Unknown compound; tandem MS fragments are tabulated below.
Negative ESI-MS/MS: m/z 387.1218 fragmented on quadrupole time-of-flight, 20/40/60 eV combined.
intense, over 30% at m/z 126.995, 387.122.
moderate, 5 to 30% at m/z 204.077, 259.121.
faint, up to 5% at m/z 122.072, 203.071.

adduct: [M-H]-
formula: C19H21ClN4O3
name: 1-[2-(2-chlorophenoxy)ethyl]-N-(2-ethylpyrimidin-5-yl)-5-oxopyrrolidine-3-carboxamide
smiles: c1(CC)ncc(NC(=O)C2CC(=O)N(CCOc3ccccc3Cl)C2)cn1
